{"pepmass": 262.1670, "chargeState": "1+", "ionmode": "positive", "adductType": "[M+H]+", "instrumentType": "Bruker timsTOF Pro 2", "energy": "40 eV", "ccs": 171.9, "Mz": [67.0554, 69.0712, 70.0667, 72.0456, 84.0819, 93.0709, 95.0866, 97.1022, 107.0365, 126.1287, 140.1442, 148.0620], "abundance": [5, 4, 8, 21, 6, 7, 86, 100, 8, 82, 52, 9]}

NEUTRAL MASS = 261.1590
FORMULA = C13H19N5O
FRAGMENTS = 126.1287 C8H16N+, 97.1022 C7H13+, 95.0866 C7H11+
RDBE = 7
SMILES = CC1CCC(N(C)C(=O)Cn2cnc(C#N)n2)CC1
NAME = 2-(3-cyano-1H-1,2,4-triazol-1-yl)-N-methyl-N-(4-methylcyclohexyl)acetamide
